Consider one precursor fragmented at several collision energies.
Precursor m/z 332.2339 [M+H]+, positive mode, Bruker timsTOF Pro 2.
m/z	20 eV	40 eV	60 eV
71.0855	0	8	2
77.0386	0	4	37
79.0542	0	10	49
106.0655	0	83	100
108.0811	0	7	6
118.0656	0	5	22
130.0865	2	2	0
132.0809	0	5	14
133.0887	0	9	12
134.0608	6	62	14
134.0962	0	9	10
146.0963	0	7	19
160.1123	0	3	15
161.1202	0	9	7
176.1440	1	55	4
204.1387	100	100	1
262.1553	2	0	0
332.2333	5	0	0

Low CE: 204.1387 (C13H18NO+) most intense. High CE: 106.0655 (C7H8N+) most intense.
What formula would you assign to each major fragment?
204.1387 C13H18NO+, 176.1440 C12H18N+, 160.1123 C11H14N+, 146.0963 C10H12N+, 134.0962 C9H12N+, 134.0608 C8H8NO+, 133.0887 C9H11N+, 132.0809 C9H10N+
What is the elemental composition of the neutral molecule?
C19H29N3O2
In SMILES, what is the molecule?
Cc1c(NC(C)C(C)C)cccc1C(=O)NC1CCC(=O)N(C)C1
